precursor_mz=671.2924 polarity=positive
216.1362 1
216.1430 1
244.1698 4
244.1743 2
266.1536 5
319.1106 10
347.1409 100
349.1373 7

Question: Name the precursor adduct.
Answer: [2M+Na]+
Question: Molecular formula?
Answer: C16H24N2O3S
Question: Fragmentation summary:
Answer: 244.1698 C16H22NO+
Question: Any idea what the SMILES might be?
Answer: CC(C)c1ccc(C2(C(=O)NCCS(N)(=O)=O)CCC2)cc1
Question: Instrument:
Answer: Bruker timsTOF Pro 2
Question: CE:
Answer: 60 eV
Question: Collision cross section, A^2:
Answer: 266.8
